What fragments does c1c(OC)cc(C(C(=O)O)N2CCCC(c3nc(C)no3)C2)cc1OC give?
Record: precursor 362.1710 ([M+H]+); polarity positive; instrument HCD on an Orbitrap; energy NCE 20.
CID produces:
151.0754 , 780 = C9H11O2+; 166.0977 , 75 = C8H12N3O+; 168.1133 , 472 = C8H14N3O+; 195.0653 , 691 = C10H11O4+; 316.1658 , 227 = C17H22N3O3+; 318.1814 , 843 = C17H24N3O3+; 362.1710 , 999 = C18H24N3O5+
